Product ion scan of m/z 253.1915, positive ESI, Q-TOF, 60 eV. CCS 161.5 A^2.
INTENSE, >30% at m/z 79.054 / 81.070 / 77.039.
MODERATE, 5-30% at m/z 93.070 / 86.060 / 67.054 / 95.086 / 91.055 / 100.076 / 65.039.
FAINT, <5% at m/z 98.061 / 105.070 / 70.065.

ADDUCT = [M+H]+
FORMULA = C14H24N2O2
SMILES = CC1=CCCC(C)C1CN1CCOC(C(N)=O)C1
